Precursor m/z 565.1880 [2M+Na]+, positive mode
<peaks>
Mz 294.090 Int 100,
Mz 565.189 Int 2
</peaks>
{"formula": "C11H17N3O3S", "instrument": "Bruker timsTOF Pro 2", "collision_energy": "20 eV", "ccs": "226.6"}
